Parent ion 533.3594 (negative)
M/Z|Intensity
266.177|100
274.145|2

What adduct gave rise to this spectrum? [2M-H]-. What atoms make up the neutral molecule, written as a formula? C15H25NO3. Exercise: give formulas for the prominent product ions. 266.177 C15H24NO3-. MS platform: Bruker timsTOF Pro 2. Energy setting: 20 eV. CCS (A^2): 232.2.
